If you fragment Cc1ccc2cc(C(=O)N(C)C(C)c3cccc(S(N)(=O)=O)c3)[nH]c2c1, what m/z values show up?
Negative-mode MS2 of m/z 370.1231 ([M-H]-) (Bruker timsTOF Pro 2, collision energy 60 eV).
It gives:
        mz   Relative
=====================
    79.981         17
   118.066         37
   119.061          2
   119.075          5
   129.059         15
   130.066         49
   145.040          4
   149.109         17
   155.005          3
   156.012          3
   160.065          2
   175.088          4
   182.029        100
   197.038          4
   213.070         35
Collision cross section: 199.1
